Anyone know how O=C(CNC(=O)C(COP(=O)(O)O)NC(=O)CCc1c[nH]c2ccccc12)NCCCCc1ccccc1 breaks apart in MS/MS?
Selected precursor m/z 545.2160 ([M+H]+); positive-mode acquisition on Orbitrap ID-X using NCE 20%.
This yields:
strong (>30%): 318.1817 [C17H24N3O3+] 447.2401 [C26H31N4O3+] 207.1492 [C12H19N2O+] 130.0648 [C9H8N+]
medium (5-30%): 298.1190 [C16H16N3O3+] 150.1273 [C10H16N+] 169.0605 241.0966 [C14H13N2O2+] 276.1702 [C15H22N3O2+]
